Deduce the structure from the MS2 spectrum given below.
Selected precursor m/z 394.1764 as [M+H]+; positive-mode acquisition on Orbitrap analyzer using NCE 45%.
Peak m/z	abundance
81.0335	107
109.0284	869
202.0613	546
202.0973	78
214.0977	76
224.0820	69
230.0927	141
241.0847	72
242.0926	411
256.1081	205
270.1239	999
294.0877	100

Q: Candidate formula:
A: C22H23N3O4
Q: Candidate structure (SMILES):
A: C=C(C)COc1ccc(-c2nc(N)ncc2Oc2ccccc2OCC)c(O)c1
